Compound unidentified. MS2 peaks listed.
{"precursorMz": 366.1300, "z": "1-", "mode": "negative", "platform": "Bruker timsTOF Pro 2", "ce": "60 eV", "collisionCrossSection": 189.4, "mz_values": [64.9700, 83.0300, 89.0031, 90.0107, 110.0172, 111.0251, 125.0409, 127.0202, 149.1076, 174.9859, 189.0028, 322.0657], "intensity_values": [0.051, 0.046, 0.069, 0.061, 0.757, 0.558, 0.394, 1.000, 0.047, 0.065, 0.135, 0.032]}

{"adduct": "[M-H]-", "neutral_mass": "367.1366", "fragments": "189.0028 C7H6FO3S-; 149.1076 C9H13N2-; 125.0409 C7H6FO-; 111.0251 C6H4FO-; 89.0031 C6HO-; 83.0300 C5H4F-; 64.9700 HO2S-", "formula": "C17H22FN3O3S", "smiles": "CCN(CC)c1ccc(CNS(=O)(=O)c2ccc(F)c(OC)c2)cn1"}
